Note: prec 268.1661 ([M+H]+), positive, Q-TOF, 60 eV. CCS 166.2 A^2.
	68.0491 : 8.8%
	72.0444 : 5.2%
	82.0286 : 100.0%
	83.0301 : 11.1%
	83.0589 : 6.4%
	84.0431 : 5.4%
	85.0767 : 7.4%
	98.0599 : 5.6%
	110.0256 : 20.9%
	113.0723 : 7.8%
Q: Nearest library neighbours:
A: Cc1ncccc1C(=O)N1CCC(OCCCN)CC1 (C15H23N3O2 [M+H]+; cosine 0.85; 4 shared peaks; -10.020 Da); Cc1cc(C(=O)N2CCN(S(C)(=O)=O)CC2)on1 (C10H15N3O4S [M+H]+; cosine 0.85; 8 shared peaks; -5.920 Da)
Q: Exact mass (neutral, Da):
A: 267.1583
Q: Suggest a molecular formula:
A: C13H21N3O3
Q: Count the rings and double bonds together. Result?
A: 5
Q: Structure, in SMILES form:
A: CCC(CO)N1CCN(C(=O)c2cc(C)no2)CC1
